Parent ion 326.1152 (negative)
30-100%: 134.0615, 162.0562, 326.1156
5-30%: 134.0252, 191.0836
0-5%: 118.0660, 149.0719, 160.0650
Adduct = [M-H]-
Candidate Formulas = C10H17N9O2S (-0.4 ppm), C17H17N3O4 (+1.7 ppm), C12H18ClN7O2 (+4.4 ppm), C12H23FNO6P (-6.8 ppm); 49 CHNOPSFCl formulas within 10 ppm
Formula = C17H17N3O4
Fragments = 162.0562 C9H8NO2-, 134.0615 C8H8NO-, 134.0252 C7H4NO2-
Smiles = COc1ccc(CNC(=O)C(C)n2c(=O)oc3ccccc32)cn1
Instrument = Bruker timsTOF Pro 2
Collision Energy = 20 eV
Ccs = 179.0
